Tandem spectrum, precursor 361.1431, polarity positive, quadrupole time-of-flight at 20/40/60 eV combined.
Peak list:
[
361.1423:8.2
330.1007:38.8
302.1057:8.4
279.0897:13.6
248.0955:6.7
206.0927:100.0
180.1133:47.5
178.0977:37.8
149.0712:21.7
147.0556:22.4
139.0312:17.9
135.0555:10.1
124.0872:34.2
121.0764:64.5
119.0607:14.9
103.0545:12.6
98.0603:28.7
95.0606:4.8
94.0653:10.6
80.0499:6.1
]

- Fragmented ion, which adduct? [M+H]+
- Monoisotopic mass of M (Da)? 360.1353
- Which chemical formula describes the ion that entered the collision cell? C18H22ClN4O2+
- Label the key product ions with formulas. 330.1007 C17H17ClN3O2+, 206.0927 C10H12N3O2+, 180.1133 C9H14N3O+, 178.0977 C9H12N3O+, 147.0556 C8H7N2O+, 124.0872 C6H10N3+, 121.0764 C7H9N2+, 98.0603 C5H8NO+
- Ion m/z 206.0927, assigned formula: C10H12N3O2+
- What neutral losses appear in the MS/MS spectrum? CH5N (methylamine) to 330.1007
- Give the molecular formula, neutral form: C18H21ClN4O2
- IHD? 10
- Which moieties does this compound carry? amide; lactam; benzene ring; pyrazole; aryl chloride
- Structure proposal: CN1C(=O)CC(C(=O)NCCc2cccc(Cl)c2)C1c1cnn(C)c1
- Title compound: N-[2-(3-chlorophenyl)ethyl]-1-methyl-2-(1-methyl-1H-pyrazol-4-yl)-5-oxopyrrolidine-3-carboxamide
